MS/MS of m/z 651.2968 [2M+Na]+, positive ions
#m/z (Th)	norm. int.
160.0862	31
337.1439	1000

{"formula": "C17H19FN4O", "groups": "urea, benzene ring, aryl fluoride", "smiles": "CN(CCc1cnccn1)C(=O)NC1CC1c1ccc(F)cc1", "instrument": "Bruker timsTOF Pro 2", "collision_energy": "40 eV", "ccs": "237.8"}
